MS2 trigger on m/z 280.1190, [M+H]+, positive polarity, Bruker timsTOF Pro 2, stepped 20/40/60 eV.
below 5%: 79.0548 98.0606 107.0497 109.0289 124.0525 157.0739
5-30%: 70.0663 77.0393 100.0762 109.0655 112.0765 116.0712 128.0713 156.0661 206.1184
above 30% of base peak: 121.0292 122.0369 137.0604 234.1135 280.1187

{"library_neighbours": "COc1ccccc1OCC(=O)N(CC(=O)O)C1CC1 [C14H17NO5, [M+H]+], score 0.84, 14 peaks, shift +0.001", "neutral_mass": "279.1107", "formula": "C14H17NO5", "smiles": "COc1ccccc1OCC(=O)N1CCCC1C(=O)O", "name": "1-[2-(2-methoxyphenoxy)acetyl]pyrrolidine-2-carboxylic acid"}
